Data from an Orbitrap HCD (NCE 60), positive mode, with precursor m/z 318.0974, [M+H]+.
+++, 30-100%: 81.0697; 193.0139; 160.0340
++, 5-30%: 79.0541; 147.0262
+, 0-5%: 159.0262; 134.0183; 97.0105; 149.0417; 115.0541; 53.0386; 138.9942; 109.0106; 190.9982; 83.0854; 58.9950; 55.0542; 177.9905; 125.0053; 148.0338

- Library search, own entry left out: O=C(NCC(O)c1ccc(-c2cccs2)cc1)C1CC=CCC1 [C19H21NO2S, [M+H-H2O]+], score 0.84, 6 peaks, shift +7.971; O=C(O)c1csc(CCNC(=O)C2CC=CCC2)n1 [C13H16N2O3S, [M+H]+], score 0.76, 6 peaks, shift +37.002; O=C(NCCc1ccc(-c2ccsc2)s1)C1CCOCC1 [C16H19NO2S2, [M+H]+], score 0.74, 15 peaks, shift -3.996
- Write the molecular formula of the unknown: C17H19NOS2
- Assign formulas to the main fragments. 193.0139 C10H9S2+; 97.0105 C5H5S+; 81.0697 C6H9+; 79.0541 C6H7+; 53.0386 C4H5+
- Structural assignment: O=C(NCCc1ccc(-c2cccs2)s1)C1CC=CCC1
